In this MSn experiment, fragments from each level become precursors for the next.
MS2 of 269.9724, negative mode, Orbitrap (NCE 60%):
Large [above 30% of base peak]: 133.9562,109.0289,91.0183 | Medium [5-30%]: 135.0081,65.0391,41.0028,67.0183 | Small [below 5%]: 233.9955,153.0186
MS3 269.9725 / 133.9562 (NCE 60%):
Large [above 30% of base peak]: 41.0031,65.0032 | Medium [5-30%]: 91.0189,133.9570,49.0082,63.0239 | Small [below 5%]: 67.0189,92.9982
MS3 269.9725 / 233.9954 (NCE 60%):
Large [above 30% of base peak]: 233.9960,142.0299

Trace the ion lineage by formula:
C11H6Cl2NO3-, minus C7H4O3 gives C4H2Cl2N-
C11H6Cl2NO3-, minus ClH gives C11H5ClNO3-
{"adduct": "[M-H]-", "formula": "C11H7Cl2NO3", "class": "Organic oxygen compounds / Organooxygen compounds", "np_class": "Alkaloids > Proline alkaloids > Pyrrole alkaloids", "name": "Pyoluteorin", "smiles": "O=C(c1cc(Cl)c(Cl)[nH]1)c1c(O)cccc1O", "main_family": "Pseudomonadaceae"}
